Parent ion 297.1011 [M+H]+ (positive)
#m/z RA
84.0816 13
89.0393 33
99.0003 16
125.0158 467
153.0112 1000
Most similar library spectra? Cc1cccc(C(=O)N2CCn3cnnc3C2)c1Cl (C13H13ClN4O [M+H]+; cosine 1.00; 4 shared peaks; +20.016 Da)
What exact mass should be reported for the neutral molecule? 296.0928
Formulas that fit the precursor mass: C10H18FN2O5P (+0.3 ppm), C9H14F2N4O5 (+2.0 ppm), C7H16F4N4O2S (+2.7 ppm), C14H17ClN2O3 (+3.6 ppm), C12H21FO3S2 (+7.5 ppm); 41 CHNOPSFCl formulas within 10 ppm
What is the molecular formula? C14H17ClN2O3
Main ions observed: 153.0112 C8H6ClO+; 125.0158 C7H6Cl+; 89.0393 C7H5+
Identify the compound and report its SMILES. Cc1cc(C(=O)N2CCCC(O)(C(N)=O)C2)ccc1Cl
Instrument: Bruker timsTOF Pro 2
Energy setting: 40 eV
Collision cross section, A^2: 166.8
